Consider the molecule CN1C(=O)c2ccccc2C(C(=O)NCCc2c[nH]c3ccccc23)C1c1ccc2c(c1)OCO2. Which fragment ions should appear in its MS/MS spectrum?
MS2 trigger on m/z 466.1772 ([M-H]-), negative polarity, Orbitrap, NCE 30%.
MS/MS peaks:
strong (>30%): 158.060 [C10H8NO-] 280.096 [C17H14NO3-]
medium (5-30%): 41.998 [CNO-] 109.029 [C6H5O2-] 185.070 [C11H9N2O-]
weak (<5%): 91.018 [C6H3O-] 202.049 [C11H8NO3-] 303.111 [C19H15N2O2-]
